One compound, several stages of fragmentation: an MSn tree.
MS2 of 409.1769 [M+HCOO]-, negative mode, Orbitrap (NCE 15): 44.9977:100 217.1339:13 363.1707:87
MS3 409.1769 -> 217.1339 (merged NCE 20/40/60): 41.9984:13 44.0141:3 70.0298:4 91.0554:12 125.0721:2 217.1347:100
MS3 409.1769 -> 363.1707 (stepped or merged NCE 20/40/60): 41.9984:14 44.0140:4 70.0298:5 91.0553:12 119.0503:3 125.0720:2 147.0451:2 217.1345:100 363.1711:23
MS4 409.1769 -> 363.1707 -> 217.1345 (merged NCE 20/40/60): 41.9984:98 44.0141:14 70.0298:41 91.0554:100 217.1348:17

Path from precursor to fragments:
C23H25N2O5- -(C10H8O4)-> C13H17N2O-
C23H25N2O5- -(CH2O2)-> C22H23N2O3- -(C9H6O2)-> C13H17N2O-
formula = C22H24N2O3
smiles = Cc1ccccc1C(=O)NC1CCN(C(=O)C2COc3ccccc32)CC1
